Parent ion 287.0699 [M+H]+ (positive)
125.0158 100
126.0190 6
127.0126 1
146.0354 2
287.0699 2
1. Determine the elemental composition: C14H11ClN4O
2. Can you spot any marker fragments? 125.0158 = chlorobenzyl
3. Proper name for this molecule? N-[(4-chlorophenyl)methyl]-1H-1,2,3-benzotriazole-7-carboxamide
4. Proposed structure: c1cc(C(=O)NCc2ccc(Cl)cc2)c2[nH]nnc2c1
5. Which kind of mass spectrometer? Bruker timsTOF Pro 2
6. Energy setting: 20 eV
7. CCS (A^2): 170.5
